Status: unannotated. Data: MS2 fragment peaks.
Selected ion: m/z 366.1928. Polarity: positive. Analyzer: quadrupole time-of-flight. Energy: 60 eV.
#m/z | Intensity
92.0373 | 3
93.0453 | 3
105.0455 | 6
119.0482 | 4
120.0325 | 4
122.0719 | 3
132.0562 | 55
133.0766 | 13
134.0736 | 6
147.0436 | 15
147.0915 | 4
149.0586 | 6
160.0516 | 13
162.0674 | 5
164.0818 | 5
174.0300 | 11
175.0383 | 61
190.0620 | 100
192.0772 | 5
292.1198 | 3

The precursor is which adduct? [M+H]+. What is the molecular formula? C20H23N5O2. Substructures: amide; methoxy; aniline nitrogen; benzene ring; pyridine; pyrazole. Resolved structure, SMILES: COc1c(C(=O)N2CC(C)CN(C)c3ccccc32)cnc2c1cnn2C.
